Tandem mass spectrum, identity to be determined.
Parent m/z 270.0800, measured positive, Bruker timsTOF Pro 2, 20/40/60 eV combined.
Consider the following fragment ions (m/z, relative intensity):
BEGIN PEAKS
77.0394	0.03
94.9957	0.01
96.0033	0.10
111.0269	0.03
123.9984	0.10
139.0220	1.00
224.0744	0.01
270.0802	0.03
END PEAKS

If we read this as [M+H]+, the neutral should be 270.0800 - 1.0073 = 269.0727 Da.
Formula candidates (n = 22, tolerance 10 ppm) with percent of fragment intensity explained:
C12H15NO4S +2.0 ppm, 97%
C13H11N5S -2.9 ppm, 12%
C13H16FNS2 +7.1 ppm, 12%
C10H12FN5OS -7.2 ppm, 98%
C12H16ClN3S -9.7 ppm, 12%
Tie-break: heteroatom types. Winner C12H15NO4S (+2.0 ppm, RDBE 6); runner-up C10H12FN5OS needs more element kinds.
Main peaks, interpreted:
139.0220 C7H7OS+, loss of C5H9NO3
123.9984 C6H4OS+, loss of C6H12NO3
111.0269 C6H7S+, loss of C6H9NO4
96.0033 C5H4S+, loss of C7H12NO4
Candidate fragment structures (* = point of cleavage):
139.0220 *C(=O)c1ccc(CC)s1
123.9984 *Cc1ccc(C(*)=O)s1
111.0269 *c1ccc(CC)s1
96.0033 *Cc1ccc(*)s1
Result: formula C12H15NO4S, SMILES CCc1ccc(C(=O)N2CCOC(C(=O)O)C2)s1
